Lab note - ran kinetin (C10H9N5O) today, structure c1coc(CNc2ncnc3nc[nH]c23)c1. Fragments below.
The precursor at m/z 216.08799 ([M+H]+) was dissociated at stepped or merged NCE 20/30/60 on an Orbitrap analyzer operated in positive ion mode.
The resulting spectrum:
216.08832 43, 188.09323 4, 148.06172 16, 81.03322 100, 53.03844 25
